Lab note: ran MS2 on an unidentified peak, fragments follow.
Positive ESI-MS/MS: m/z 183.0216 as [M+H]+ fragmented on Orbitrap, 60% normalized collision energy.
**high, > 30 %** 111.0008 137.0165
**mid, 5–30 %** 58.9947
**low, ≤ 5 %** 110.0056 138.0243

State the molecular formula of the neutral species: C7H6N2O2S. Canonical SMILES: c1csc2[nH]c(CC(=O)[O-])c[n+]12.
